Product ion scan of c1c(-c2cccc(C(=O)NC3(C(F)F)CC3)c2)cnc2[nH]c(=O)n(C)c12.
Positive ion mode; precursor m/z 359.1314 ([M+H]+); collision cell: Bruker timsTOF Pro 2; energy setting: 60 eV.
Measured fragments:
strong (>30%): 224.0824 225.0903 251.0933
medium (5-30%): 140.0500 154.0656 155.0655 167.0622 169.0762 181.0765 182.0761 194.0726 196.0877 208.0839 209.0628 210.0665 223.0859 236.0734 275.0946
weak (<5%): 170.0838 248.0898
CCS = 197.0
